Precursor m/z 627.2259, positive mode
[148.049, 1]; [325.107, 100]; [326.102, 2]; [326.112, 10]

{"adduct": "[2M+Na]+", "formula": "C15H15FN4O2", "smiles": "COc1cc(NC(=O)NC2(c3ccccc3F)CC2)ncn1", "name": "3-[1-(2-fluorophenyl)cyclopropyl]-1-(6-methoxypyrimidin-4-yl)urea", "instrument": "Bruker timsTOF Pro 2", "collision_energy": "stepped 20/40/60 eV", "ccs": "250.4"}
